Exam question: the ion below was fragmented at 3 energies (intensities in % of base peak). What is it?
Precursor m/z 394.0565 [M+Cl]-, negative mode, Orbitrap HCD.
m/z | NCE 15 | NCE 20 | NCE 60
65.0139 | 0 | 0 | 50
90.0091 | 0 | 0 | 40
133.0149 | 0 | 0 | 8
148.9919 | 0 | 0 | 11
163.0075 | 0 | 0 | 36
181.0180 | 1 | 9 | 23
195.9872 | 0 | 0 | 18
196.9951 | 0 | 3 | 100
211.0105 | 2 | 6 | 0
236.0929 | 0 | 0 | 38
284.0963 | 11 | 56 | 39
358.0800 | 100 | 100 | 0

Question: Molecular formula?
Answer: C16H17N5OS2
Question: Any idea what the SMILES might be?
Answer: CSc1nc(N)nc(SCC(=O)Nc2c(C)cccc2C)c1C#N
